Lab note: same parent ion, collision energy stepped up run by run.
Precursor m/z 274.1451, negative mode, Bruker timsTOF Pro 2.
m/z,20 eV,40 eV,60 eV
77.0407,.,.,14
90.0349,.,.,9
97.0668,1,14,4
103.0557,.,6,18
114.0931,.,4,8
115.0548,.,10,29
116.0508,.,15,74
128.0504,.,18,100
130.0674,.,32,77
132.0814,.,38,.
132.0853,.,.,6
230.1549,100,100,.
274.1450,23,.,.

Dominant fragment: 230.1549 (C15H20NO-) at low energy, 128.0504 (C9H6N-) at high energy.
Question: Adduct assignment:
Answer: [M-H]-
Question: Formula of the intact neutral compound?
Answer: C16H21NO3
Question: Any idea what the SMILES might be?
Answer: CC(C)CCC(=O)N1CCCc2c(C(=O)O)cccc21
